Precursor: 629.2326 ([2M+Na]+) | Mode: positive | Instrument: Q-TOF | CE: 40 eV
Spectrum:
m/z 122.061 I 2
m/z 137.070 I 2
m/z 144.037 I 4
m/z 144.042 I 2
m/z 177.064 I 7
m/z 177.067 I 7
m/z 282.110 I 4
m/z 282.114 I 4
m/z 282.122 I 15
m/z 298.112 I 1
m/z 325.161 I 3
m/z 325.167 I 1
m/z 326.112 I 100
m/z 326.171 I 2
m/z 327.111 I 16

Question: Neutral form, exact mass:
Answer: 303.1219
Question: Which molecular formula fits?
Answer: C15H17N3O4
Question: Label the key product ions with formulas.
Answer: 326.112 C15H17N3NaO4+, 282.122 C14H17N3NaO2+
Question: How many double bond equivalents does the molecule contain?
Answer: 9
Question: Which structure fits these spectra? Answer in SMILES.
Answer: CCc1nn(C)cc1C(=O)N1CCc2occc2C1C(=O)O
